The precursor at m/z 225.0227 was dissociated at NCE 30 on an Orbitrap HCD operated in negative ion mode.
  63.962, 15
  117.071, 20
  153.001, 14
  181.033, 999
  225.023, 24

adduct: [M-H]-
neutral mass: 226.0300
candidate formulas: C10H10O4S (0.0 ppm), C8H12F2OS2 (+0.9 ppm), C8H4F2N4O2 (-1.1 ppm), C5H11ClN4O2S (+3.8 ppm), C11H3FN4O (+3.9 ppm); 9 CHNOPSFCl formulas within 5 ppm
formula: C10H10O4S
fragments: 181.033 C9H9O2S-
smiles: O=C(O)c1ccc2c(c1)CCCS2(=O)=O
